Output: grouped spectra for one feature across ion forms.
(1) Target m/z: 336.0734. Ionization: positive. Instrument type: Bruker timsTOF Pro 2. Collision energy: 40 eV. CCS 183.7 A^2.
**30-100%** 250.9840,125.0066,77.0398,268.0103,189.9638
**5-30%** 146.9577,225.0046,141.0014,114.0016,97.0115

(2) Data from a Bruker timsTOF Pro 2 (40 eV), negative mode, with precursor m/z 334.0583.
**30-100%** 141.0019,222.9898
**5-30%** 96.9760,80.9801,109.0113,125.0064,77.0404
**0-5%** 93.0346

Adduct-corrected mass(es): 335.0661 from 336.0734 as [M+H]+; 335.0656 from 334.0583 as [M-H]-.
- What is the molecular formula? C16H17NO3S2
- Fragment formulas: from the [M+H]+ precursor, 268.0103 C11H10NO3S2+; 250.9840 C11H7O3S2+; 189.9638 C5H4NO3S2+; 125.0066 C6H5OS+; 77.0398 C6H5+
- Propose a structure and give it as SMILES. O=C(NC1CCCC1)c1ccc(S(=O)(=O)c2ccccc2)s1
